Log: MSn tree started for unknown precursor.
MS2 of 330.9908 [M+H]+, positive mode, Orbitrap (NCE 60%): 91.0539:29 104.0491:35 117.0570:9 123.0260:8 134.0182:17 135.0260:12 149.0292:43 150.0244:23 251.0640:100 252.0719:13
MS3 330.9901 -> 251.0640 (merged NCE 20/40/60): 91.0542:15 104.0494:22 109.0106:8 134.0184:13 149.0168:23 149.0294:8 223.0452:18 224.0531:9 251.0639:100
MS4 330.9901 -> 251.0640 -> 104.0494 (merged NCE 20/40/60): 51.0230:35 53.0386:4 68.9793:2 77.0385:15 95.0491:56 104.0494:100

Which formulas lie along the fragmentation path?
C15H12BrN2S+ -(BrH)-> C15H11N2S+
1. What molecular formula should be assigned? C15H11BrN2S
2. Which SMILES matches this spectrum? Brc1ccc(Nc2nc(-c3ccccc3)cs2)cc1
